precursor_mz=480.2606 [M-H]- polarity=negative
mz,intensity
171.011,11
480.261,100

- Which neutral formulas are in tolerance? C21H35F4N5O3 (+0.6 ppm), C26H35N5O4 (-2.1 ppm), C26H40FNO4S (+3.5 ppm); 55 CHNOPSFCl formulas within 5 ppm
- State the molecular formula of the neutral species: C26H35N5O4
- Instrument: Orbitrap ID-X
- CE: NCE 20
